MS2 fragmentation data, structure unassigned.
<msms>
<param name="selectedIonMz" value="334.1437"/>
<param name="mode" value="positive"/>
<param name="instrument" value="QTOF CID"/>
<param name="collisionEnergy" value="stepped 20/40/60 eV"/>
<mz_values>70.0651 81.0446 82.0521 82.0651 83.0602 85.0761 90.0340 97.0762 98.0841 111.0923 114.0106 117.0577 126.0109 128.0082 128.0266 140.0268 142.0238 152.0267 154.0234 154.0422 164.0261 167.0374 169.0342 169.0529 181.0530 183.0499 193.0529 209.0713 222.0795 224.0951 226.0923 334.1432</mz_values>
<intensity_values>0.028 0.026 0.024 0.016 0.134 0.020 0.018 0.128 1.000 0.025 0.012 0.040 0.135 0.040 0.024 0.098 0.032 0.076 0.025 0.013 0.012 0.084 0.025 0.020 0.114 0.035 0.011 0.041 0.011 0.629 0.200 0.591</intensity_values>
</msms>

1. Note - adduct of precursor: [M+H]+
2. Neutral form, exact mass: 333.1356
3. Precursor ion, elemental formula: C16H21ClN5O+
4. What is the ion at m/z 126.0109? C6H5ClN+
5. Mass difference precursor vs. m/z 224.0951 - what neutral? C5H6N2O
6. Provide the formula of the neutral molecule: C16H20ClN5O
7. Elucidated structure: Clc1ccc(CN2CCN(Cc3noc(C4CC4)n3)CC2)nc1
